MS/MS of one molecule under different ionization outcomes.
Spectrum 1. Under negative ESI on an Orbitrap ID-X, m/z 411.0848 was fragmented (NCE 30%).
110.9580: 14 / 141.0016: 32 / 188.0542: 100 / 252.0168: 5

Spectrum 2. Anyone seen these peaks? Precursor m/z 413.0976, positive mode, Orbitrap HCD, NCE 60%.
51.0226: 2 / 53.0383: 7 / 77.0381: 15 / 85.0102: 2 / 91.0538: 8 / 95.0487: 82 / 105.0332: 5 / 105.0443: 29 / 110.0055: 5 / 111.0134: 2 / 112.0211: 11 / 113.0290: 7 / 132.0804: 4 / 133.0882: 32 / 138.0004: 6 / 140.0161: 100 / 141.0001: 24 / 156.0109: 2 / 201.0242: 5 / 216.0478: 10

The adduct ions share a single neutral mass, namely 412.0921 from 411.0848 as [M-H]-, 412.0903 from 413.0976 as [M+H]+.
Write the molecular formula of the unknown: C21H20N2O3S2
Peak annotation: from the [M-H]- precursor, 252.0168 C11H10NO2S2-; 188.0542 C11H10NS-; 141.0016 C6H5O2S-
Assigned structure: c1ccccc1S(=O)(=O)N(C)c1ccsc1C(=O)Nc1ccc2c(c1)CCC2
